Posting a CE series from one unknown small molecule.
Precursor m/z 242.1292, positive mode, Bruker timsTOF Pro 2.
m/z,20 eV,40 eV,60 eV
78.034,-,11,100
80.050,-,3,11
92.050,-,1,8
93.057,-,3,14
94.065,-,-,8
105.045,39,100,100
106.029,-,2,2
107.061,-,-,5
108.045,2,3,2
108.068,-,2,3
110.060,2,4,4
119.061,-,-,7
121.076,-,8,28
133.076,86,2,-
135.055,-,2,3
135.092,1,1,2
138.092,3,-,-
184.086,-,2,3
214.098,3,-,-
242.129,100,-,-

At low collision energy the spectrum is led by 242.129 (C14H16N3O+); at high energy, 78.034 (C5H4N+) takes over.
ADDUCT	[M+H]+
FORMULA	C14H15N3O
SMILES	c1cncc(C(=O)N(CC)c2cccnc2C)c1
